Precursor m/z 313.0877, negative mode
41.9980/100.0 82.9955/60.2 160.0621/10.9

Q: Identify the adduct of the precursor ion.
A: [M-H]-
Q: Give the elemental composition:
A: C14H14N6OS
Q: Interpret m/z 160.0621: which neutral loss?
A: C7H7NOS
Q: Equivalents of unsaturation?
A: 11
Q: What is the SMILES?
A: O=C(NCCNc1ccc(-n2cccn2)nn1)c1cccs1
Q: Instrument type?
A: Orbitrap ID-X
Q: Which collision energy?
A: 60% (normalized)
